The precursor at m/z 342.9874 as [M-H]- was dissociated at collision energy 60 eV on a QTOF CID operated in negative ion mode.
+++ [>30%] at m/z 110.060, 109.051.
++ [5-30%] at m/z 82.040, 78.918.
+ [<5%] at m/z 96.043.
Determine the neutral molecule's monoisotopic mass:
343.9943
Calculated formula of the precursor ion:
C11H12BrN4O2S-
Give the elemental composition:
C11H13BrN4O2S
Which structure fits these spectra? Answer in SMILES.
c1cc(Br)ccc1CS(=O)(=O)Nc1nc(C)nn1C
